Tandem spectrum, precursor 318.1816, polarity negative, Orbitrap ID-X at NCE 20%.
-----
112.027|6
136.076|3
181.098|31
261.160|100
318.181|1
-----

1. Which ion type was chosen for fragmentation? [M-H]-
2. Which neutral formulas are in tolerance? C12H25F4N3O2 (+1.8 ppm), C17H25N3O3 (-2.2 ppm), C17H28ClF2N (+3.3 ppm); 8 CHNOPSFCl formulas within 5 ppm
3. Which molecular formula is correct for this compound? C17H25N3O3
4. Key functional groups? amide, pyridine
5. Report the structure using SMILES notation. CCc1cc(C(=O)N(CC(=O)NC)CC2CCC2)cn(C)c1=O
6. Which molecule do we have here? 2-[N-(cyclobutylmethyl)-1-(5-ethyl-1-methyl-6-oxo-1,6-dihydropyridin-3-yl)formamido]-N-methylacetamide
